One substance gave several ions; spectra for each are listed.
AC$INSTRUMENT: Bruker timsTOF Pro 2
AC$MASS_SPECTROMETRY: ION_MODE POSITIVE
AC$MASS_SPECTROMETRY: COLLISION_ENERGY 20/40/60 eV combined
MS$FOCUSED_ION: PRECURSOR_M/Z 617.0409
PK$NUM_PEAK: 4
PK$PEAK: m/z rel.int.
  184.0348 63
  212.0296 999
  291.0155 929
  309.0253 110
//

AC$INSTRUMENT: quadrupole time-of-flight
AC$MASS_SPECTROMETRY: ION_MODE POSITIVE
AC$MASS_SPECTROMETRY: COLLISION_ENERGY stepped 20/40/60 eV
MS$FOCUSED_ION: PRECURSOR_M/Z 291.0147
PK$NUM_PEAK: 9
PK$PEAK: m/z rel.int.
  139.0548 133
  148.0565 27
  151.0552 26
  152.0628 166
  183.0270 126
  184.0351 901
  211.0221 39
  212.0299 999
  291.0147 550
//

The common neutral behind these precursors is 308.0168 from 617.0409 as [2M+H]+; 308.0180 from 291.0147 as [M+H-H2O]+.
Elemental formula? C14H12O4S2. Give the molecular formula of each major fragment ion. from the [2M+H]+ precursor, 309.0253 C14H13O4S2+; 291.0155 C14H11O3S2+; 212.0296 C13H8OS+; 184.0348 C12H8S+. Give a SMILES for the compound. CS(=O)(=O)c1ccc(Sc2ccccc2C(=O)O)cc1.
